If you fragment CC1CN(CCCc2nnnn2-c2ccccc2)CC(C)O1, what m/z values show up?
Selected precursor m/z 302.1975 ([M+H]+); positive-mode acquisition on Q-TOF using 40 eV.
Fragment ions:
ABUNDANT: [128.107 [C7H14NO+], 159.092]
LESS ABUNDANT: [70.066 [C4H8N+], 92.050 [C6H6N+], 104.050, 110.097 [C7H12N+], 119.061, 131.061, 156.139 [C9H18NO+], 183.150]
LOW ABUNDANCE: [84.082 [C5H10N+], 144.081, 146.097, 154.123 [C9H16NO+], 161.108]
